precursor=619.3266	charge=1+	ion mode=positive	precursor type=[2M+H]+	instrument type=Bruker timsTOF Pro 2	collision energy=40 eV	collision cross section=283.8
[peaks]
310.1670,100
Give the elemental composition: C17H19N5O. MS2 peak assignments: 310.1670 C17H20N5O+.
